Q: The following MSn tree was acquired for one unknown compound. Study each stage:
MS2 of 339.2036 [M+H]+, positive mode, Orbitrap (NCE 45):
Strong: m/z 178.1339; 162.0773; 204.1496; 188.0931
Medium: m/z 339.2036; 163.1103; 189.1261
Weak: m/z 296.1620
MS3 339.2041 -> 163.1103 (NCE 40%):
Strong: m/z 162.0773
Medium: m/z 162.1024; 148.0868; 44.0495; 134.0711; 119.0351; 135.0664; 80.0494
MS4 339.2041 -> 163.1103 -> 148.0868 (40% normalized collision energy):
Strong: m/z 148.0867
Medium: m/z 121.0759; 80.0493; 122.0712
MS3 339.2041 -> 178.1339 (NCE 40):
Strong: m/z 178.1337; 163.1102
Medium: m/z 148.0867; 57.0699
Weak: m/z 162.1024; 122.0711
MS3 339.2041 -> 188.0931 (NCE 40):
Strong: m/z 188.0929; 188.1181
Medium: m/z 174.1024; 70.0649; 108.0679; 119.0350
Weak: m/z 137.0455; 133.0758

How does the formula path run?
C17H23N8+ -(C8H10N5)-> C9H13N3+ -(CH3)-> C8H10N3+
C17H23N8+ -(C7H7N5)-> C10H16N3+
C17H23N8+ -(C8H13N3)-> C9H10N5+
Based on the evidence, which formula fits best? C17H22N8. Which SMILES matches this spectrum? CC(C)(C)c1ccc(N2CCN(c3ncnc4[nH]ncc34)CC2)nn1.
